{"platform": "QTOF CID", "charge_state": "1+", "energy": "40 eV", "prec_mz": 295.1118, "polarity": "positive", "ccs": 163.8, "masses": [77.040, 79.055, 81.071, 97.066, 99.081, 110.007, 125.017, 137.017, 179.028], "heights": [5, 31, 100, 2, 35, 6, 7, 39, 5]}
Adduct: [M+H]+
Candidate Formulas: C14H18N2O3S (+2.4 ppm), C19H15FO2 (-3.7 ppm), C13H23ClO3S (-3.8 ppm), C9H19ClN6OS (+5.3 ppm); 38 CHNOPSFCl formulas within 10 ppm
Formula: C14H18N2O3S
Fragments: 179.028 C8H7N2OS+, 137.017 C6H5N2S+, 125.017 C5H5N2S+, 99.081 C6H11O+, 81.071 C6H9+, 79.055 C6H7+
Smiles: CC(OCC1CCCCO1)c1nc(-c2ccsc2)no1
